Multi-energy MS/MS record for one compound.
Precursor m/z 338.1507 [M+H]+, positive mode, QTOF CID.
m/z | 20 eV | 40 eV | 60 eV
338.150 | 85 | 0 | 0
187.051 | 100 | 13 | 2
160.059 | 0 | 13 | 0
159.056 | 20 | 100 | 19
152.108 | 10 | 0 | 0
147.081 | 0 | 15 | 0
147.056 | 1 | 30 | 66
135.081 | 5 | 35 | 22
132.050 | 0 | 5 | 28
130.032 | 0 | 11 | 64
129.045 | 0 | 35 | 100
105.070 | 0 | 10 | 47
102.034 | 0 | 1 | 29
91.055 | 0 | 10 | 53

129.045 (C8H5N2+) becomes the base peak at high energy, while 187.051 (C10H7N2O2+) holds that role at low energy.
- Molecular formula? C19H19N3O3
- Deduced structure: COc1ccccc1CCNC(=O)Cn1cnc2ccccc2c1=O
